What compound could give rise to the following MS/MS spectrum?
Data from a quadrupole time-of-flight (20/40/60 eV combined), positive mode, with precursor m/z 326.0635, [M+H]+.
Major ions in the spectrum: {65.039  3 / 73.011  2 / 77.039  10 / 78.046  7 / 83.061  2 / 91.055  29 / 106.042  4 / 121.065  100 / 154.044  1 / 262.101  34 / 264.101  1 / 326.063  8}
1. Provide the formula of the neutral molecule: C13H15N3O3S2
2. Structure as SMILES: c1ccc(CS(=O)(=O)c2nnc(NCC=C)s2)cc1OC
